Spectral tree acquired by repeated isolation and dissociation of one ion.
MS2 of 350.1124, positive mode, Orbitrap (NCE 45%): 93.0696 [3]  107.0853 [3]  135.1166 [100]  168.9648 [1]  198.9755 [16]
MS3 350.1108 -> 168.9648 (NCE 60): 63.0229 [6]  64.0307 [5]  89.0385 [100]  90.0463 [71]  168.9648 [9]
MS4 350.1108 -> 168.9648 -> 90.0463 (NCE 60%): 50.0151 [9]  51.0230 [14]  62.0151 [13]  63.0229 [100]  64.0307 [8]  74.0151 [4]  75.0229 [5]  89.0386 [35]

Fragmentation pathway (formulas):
C18H25BrNO+ -(C11H19NO)-> C7H6Br+ -(Br)-> C7H6+
Q: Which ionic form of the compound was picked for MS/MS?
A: [M+H]+
Q: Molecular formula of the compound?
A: C18H24BrNO
Q: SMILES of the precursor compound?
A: COc1ccc(Br)cc1CNC12CC3CC(CC(C3)C1)C2
Q: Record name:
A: ABMA
